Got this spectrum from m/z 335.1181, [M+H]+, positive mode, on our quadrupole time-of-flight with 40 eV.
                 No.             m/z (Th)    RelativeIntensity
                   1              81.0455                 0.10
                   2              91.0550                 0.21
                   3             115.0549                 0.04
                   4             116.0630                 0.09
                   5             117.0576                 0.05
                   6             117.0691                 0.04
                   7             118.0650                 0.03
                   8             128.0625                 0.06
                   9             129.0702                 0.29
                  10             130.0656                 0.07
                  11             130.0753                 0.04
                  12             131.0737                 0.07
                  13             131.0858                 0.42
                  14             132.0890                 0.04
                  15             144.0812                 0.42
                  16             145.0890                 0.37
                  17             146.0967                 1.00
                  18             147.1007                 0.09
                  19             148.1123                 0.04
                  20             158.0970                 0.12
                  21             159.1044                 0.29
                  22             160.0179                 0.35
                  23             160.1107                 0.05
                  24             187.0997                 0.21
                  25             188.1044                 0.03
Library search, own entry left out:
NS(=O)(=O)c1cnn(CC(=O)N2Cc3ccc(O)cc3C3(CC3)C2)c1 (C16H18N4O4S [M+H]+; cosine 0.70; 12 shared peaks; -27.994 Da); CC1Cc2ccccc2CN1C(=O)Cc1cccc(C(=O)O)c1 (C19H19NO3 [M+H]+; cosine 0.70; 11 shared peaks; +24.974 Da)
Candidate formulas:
C10H21F3N4OS2 (-0.2 ppm), C13H23N2O4PS (-2.4 ppm), C15H18N4O3S (+2.6 ppm), C14H22O7S (+6.6 ppm), C19H20ClFO2 (-8.3 ppm); 79 CHNOPSFCl formulas within 10 ppm
Q: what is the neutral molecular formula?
C15H18N4O3S
Write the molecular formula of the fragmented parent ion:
C15H19N4O3S+
Identify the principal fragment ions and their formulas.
159.1044 C11H13N+, 146.0967 C10H12N+, 145.0890 C10H11N+, 144.0812 C10H10N+, 131.0858 C10H11+
Q: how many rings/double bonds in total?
9
In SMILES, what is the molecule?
c1nn(CC(=O)N2Cc3ccccc3CC2C)cc1S(N)(=O)=O
